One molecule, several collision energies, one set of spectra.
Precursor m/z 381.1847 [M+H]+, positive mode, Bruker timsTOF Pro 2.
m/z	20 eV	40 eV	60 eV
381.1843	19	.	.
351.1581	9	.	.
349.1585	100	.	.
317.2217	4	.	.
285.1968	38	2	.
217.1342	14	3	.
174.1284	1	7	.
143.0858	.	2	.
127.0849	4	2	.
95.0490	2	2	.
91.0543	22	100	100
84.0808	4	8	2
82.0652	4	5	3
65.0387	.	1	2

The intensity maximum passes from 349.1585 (C18H25N2O3S+) at low energy to 91.0543 (C7H7+) at high energy.
Question: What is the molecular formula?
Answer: C19H28N2O4S
Question: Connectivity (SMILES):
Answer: COC1(CC(=O)NC2CCN(S(=O)(=O)Cc3ccccc3)CC2)CCC1
